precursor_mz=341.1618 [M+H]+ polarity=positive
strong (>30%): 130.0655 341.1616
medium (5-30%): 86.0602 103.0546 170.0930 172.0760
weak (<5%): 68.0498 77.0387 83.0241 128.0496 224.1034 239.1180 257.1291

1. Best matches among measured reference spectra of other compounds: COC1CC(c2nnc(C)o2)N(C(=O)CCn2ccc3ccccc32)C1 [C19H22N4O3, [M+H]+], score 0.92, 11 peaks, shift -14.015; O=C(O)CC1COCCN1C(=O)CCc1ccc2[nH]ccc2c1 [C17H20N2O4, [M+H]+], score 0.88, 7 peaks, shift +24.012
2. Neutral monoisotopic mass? 340.1535
3. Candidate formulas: C17H28Cl2F2 (+2.7 ppm), C18H20N4O3 (+2.9 ppm), C15H30ClO4P (-7.4 ppm), C11H25FN6OS2 (+8.8 ppm); 48 CHNOPSFCl formulas within 10 ppm
4. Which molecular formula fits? C18H20N4O3
5. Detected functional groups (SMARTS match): amide, alcohol, benzene ring, indole, pyrrolidine
6. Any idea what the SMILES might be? Cc1noc(C2CC(O)CN2C(=O)CCn2ccc3ccccc32)n1
7. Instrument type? Bruker timsTOF Pro 2
8. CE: stepped 20/40/60 eV
9. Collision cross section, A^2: 176.6
